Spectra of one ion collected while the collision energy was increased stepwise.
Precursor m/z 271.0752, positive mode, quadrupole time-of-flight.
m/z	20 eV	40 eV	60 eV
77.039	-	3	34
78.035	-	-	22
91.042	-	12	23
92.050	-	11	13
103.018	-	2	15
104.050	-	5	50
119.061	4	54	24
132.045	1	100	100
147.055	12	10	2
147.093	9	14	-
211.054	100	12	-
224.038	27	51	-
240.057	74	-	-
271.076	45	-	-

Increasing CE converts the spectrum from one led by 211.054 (C9H11N2O2S+) to one led by 132.045 (C8H6NO+).
Adduct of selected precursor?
[M+H]+
Which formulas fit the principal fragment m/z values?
240.057 C10H12N2O3S+; 224.038 C10H10NO3S+; 211.054 C9H11N2O2S+; 147.093 C9H11N2+; 147.055 C8H7N2O+; 132.045 C8H6NO+; 119.061 C7H7N2+; 104.050 C7H6N+
Candidate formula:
C11H14N2O4S
Please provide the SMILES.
CONC(=O)c1ccc(N2CCCS2(=O)=O)cc1
